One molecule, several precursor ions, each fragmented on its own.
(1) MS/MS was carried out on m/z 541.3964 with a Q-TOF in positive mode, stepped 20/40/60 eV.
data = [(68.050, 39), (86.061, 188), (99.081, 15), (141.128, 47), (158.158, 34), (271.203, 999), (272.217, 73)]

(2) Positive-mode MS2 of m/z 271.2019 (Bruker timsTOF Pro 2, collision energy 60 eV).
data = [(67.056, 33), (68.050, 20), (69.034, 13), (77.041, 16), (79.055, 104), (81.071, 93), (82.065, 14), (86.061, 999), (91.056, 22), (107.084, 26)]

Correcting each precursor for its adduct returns 270.1946 from 541.3964 as [2M+H]+, 270.1946 from 271.2019 as [M+H]+.
Which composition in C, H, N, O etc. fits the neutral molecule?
C14H26N2O3
Assign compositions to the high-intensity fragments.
from the [M+H]+ precursor, 86.061 C4H8NO+; 81.071 C6H9+; 79.055 C6H7+; 67.056 C5H7+
SMILES:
CCC1(CC)C(NC(=O)C2COCCN2)CC1OC
